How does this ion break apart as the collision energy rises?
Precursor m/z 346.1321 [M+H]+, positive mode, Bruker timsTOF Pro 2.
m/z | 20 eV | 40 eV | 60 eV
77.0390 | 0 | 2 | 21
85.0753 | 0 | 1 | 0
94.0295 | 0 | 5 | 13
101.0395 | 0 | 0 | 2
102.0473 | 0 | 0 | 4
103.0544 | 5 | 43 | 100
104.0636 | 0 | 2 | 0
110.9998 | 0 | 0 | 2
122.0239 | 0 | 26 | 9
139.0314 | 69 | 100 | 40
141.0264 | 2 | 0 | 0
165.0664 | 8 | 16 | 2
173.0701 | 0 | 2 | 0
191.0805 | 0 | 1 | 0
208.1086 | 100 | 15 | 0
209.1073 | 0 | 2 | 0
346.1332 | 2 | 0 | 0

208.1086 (C10H14N3O2+) is most intense at low collision energy but is overtaken by 103.0544 (C8H7+) at high collision energy.
Q: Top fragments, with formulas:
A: 208.1086 C10H14N3O2+; 165.0664 C8H9N2O2+; 139.0314 C8H8Cl+; 122.0239 C6H4NO2+; 103.0544 C8H7+; 94.0295 C5H4NO+; 77.0390 C6H5+
Q: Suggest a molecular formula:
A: C18H20ClN3O2
Q: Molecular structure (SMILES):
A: CC(c1ccc(Cl)cc1)N1CCN(C(=O)c2cc[nH]c(=O)c2)CC1
Q: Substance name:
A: 4-{4-[1-(4-chlorophenyl)ethyl]piperazine-1-carbonyl}-1,2-dihydropyridin-2-one
